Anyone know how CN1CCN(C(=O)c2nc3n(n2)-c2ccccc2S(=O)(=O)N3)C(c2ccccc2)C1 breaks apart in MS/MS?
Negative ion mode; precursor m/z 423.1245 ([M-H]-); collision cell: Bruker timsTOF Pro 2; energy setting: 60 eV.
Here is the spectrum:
# MAJOR, 30-100%
118.0300, 156.0441
# MODERATE, 5-30%
132.0329, 133.0406, 142.0411, 172.0395
# MINOR, 0-5%
90.0351, 102.0348, 117.0451, 129.0336, 131.0489, 132.0567, 158.0359, 321.1482, 359.1617, 375.1560
CCS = 204.0
